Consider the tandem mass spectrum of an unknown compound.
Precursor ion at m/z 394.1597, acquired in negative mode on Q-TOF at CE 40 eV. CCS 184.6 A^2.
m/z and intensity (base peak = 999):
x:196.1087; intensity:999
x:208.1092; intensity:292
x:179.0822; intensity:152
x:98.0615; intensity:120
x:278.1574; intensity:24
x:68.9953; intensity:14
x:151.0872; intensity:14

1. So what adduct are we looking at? [M+HCOO]-
2. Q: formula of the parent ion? C16H23F3N3O5-
3. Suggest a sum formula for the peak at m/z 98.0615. C5H8NO-
4. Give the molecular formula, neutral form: C15H22F3N3O3
5. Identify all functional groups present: alcohol, urea, piperidine, trifluoromethyl
6. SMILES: Cc1noc(C)c1CCCNC(=O)N1CCC(O)(C(F)(F)F)CC1
